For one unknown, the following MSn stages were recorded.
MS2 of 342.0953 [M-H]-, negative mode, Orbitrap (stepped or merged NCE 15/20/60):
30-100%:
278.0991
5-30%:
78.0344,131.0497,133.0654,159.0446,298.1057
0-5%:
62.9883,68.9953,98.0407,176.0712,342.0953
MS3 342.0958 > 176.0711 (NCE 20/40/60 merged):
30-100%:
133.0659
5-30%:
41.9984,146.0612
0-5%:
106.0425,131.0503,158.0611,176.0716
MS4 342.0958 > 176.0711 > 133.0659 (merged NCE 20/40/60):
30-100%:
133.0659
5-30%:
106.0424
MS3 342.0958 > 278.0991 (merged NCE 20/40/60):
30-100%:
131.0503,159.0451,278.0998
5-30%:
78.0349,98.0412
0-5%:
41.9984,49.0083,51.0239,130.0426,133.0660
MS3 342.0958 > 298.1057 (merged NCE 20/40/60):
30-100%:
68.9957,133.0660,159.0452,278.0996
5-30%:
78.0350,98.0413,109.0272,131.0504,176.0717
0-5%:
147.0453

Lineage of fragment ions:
C16H15F3NO4- -(C6H5F3O2)-> C10H10NO2- -(CHNO)-> C9H9O-
C16H15F3NO4- -(CHFO2)-> C15H14F2NO2-
C16H15F3NO4- -(CO2)-> C15H15F3NO2-
Which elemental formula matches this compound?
C16H16F3NO4
Which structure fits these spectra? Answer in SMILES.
c1ccc2c(c1)CC(C(=O)N1CCC(C(=O)O)(C(F)(F)F)C1)CO2
